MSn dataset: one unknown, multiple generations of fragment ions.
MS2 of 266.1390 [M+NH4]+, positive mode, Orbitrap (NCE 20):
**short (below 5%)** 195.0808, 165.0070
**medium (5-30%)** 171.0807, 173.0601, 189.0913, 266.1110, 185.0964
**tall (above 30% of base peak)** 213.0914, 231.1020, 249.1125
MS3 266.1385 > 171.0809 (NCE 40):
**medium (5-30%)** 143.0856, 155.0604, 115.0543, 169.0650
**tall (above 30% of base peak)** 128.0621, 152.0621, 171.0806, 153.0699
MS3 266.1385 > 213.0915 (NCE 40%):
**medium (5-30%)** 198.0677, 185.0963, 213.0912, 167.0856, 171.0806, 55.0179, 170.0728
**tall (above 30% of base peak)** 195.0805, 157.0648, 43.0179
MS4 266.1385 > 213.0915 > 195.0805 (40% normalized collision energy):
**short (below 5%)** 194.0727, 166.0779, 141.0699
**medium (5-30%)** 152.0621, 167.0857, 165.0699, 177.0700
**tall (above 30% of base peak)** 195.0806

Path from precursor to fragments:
C14H20NO4+ -(C2H9NO3)-> C12H11O+
C14H20NO4+ -(H7NO2)-> C14H13O2+ -(H2O)-> C14H11O+
Formula	C14H16O4
Smiles	C1(=O)OC(CCCC(C)=O)Cc2cccc(O)c21
Name	3-(4-Oxopentyl)-8-hydroxy-3,4-dihydro-1H-2-benzopyran-1-one
Main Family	Trichocomaceae
